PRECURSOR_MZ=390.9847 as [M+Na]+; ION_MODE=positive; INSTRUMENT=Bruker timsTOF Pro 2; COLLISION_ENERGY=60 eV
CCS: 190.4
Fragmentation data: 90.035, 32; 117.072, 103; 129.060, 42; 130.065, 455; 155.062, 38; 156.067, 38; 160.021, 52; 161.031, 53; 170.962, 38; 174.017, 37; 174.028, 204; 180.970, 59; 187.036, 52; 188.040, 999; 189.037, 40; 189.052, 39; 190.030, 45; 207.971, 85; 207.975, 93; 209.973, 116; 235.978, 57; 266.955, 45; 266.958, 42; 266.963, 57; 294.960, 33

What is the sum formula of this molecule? C13H13BrN4O2S. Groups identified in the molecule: amide; urea; thioether; benzene ring; imidazole; aryl bromide. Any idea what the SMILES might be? CNC(=O)NC(=O)CSc1nccn1-c1ccc(Br)cc1.
